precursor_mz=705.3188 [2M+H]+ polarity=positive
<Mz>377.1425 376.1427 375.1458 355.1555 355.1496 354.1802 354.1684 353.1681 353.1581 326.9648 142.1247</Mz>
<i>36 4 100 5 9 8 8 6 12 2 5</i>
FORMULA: C18H25ClN2O3
PRECURSOR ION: C36H51Cl2N4O6+
SMILES: COc1ccc(CCNC(=O)N2CCOC3(CCCC3)C2)c(Cl)c1
INSTRUMENT: Bruker timsTOF Pro 2
COLLISION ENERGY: 20/40/60 eV combined
CCS: 251.1
